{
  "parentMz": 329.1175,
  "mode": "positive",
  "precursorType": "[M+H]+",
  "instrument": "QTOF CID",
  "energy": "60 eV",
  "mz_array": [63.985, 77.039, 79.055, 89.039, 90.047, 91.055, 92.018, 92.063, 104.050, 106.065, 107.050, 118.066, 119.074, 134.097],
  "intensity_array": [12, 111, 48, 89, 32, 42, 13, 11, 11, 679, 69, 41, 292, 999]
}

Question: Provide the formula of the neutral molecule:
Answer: C14H20N2O5S
Question: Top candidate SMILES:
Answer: CCNS(=O)(=O)c1ccc(CNC(=O)C(C)(C)C(=O)O)cc1
Question: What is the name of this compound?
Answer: 2-({[4-(ethylsulfamoyl)phenyl]methyl}carbamoyl)-2,2-dimethylacetic acid
